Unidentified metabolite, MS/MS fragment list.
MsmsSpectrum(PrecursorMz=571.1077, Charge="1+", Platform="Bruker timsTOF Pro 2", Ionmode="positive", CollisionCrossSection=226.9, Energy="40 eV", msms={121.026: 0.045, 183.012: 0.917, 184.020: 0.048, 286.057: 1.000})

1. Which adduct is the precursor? [2M+H]+
2. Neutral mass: 285.0493
3. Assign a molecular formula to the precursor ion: C24H31N2O6S4+
4. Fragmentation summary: 286.057 C12H16NO3S2+, 183.012 C8H7O3S+
5. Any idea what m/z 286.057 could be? C12H16NO3S2+
6. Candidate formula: C12H15NO3S2
7. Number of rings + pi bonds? 6
8. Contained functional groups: amide, sulfone, thioether, benzene ring
9. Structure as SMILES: CS(=O)(=O)c1ccc(C(=O)N2CCSCC2)cc1
